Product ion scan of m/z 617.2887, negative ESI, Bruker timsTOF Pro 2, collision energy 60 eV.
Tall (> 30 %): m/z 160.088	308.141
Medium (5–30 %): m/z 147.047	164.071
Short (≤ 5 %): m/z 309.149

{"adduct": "[2M-H]-", "formula": "C18H19N3O2", "precursor_ion": "C36H37N6O4-", "fragments": "308.141 C18H18N3O2-; 164.071 C9H10NO2-; 160.088 C9H10N3-; 147.047 C9H7O2-", "groups": "amide; phenol; benzene ring; imidazole", "smiles": "CC(NC(=O)CCc1ccccc1O)c1nc2ccccc2[nH]1"}
